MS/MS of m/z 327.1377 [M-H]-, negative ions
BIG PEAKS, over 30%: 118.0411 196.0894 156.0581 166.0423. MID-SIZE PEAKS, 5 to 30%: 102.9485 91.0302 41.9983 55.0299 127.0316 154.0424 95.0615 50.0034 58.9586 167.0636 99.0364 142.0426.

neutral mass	328.1448
formula	C16H17FN6O
fragments	196.0894 C9H11FN3O-; 156.0581 C6H7FN3O-; 118.0411 C6H4N3-
diagnostic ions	41.9983 = cyanate
smiles	N(C)(CC1CN(c2ccc(C#N)cn2)C1)c1nc(C)c(F)c(=O)[nH]1
instrument	Orbitrap ID-X
collision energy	NCE 60
